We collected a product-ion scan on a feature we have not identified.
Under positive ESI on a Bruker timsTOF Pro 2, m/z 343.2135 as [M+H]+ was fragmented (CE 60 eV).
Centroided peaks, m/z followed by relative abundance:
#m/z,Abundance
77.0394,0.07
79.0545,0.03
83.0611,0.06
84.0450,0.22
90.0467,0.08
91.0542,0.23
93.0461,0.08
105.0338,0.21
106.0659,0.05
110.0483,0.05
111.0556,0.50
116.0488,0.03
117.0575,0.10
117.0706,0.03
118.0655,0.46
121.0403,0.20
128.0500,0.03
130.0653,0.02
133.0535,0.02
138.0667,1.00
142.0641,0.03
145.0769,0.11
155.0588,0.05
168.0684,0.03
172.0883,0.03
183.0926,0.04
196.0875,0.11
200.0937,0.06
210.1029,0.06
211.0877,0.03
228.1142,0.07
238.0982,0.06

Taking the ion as [M+H]+, the neutral mass is 343.2135 - 1.0073 = 342.2062 Da.
Formula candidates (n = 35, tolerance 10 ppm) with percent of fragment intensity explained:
C19H26N4O2 +1.9 ppm, 97%
C17H31N2O3P -2.9 ppm, 91%
C12H23FN10O +6.4 ppm, 91%
C15H22N10 +9.7 ppm, 87%
Preferred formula C19H26N4O2 -- +1.9 ppm, RDBE 9, strongest fragment support.
Taking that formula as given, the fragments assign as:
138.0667 C6H8N3O+, loss of C13H19NO
118.0655 C8H8N+, loss of C11H19N3O2
111.0556 C5H7N2O+, loss of C14H20N2O
105.0338 C7H5O+, loss of C12H22N4O; benzoyl
91.0542 C7H7+, loss of C12H20N4O2; benzyl/tropylium
Substructures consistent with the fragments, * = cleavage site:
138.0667 *NCc1nc(C)cc(=O)[nH]1
111.0556 *c1nc(C)cc(=O)[nH]1
105.0338 *C(=O)c1ccc(*)cc1
91.0542 *Cc1ccc(*)cc1
So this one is 4-{[ethyl(propan-2-yl)amino]methyl}-N-[(4-methyl-6-oxo-1,6-dihydropyrimidin-2-yl)methyl]benzamide, C19H26N4O2, with SMILES CCN(Cc1ccc(C(=O)NCc2nc(C)cc(=O)[nH]2)cc1)C(C)C.
